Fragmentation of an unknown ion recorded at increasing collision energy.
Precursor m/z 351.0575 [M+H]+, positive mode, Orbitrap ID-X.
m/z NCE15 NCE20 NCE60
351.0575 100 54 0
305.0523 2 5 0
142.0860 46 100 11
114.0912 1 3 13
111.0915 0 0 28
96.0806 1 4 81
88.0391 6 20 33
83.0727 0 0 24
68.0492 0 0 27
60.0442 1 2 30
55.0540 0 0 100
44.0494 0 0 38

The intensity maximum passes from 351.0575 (C13H17ClFN2O4S+) at low energy to 55.0540 (C4H7+) at high energy.
FORMULA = C13H16ClFN2O4S
SMILES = O=C(O)CN1CCC(NS(=O)(=O)c2cc(F)cc(Cl)c2)CC1
